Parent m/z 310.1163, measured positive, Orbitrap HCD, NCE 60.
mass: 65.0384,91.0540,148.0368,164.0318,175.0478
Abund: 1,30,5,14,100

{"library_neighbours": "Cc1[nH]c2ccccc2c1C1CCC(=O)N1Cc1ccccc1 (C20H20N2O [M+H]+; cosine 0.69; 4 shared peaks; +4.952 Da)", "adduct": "[M+H]+", "neutral_mass": "309.1089", "formula": "C15H14F3N3O", "smiles": "O=C(CNc1ccc(C(F)(F)F)cn1)NCc1ccccc1"}
